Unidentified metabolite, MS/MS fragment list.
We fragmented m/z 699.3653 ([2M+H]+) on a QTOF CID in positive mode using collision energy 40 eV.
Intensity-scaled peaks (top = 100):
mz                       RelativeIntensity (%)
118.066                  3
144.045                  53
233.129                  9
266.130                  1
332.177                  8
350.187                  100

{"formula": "C21H23N3O2", "smiles": "Cc1ccc(NC(=O)c2cccc3cc[nH]c23)cc1NC(=O)C(C)(C)C"}
